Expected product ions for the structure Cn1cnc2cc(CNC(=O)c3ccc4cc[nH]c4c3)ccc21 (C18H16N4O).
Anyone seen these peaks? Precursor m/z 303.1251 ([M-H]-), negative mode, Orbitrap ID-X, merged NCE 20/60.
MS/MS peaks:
big peaks [over 30%]: [116.050 [C8H6N-], 303.125 [C18H15N4O-]]
mid-size peaks [5 to 30%]: [41.998 [CNO-], 115.042 [C8H5N-]]
small peaks [up to 5%]: [141.045 [C9H5N2-]]
